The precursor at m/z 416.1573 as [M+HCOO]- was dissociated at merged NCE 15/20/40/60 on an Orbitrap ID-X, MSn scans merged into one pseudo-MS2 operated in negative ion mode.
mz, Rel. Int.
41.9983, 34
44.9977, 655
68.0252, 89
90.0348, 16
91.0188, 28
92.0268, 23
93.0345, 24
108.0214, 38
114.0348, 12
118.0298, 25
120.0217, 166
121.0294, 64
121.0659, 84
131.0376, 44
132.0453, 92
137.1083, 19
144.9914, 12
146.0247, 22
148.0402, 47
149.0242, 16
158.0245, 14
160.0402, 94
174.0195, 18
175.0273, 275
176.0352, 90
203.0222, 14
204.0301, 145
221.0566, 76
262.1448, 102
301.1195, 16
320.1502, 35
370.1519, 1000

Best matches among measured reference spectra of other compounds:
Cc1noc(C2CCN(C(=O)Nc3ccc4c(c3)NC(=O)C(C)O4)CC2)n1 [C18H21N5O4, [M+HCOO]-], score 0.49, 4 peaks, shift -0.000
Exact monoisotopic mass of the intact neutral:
371.1594
Candidate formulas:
C16H29ClF2NO2P (-0.4 ppm), C18H21N5O4 (-0.7 ppm), C18H27ClFN3S (-2.0 ppm), C13H21F4N5O3 (+2.8 ppm), C15H22FN5O5 (-3.8 ppm); 34 CHNOPSFCl formulas within 5 ppm
What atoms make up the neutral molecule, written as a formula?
C18H21N5O4
What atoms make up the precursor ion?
C19H22N5O6-
Fragmentation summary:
370.1519 C18H20N5O4-; 204.0301 C10H6NO4-; 176.0352 C9H6NO3-; 160.0402 C9H6NO2-; 132.0453 C8H6NO-; 120.0217 C7H4O2-; 68.0252 C2H2N3-; 44.9977 CHO2-
Please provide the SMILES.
O=C(NCC(=O)N1CCC(Cn2ccnn2)CC1)c1ccc2c(c1)OCO2
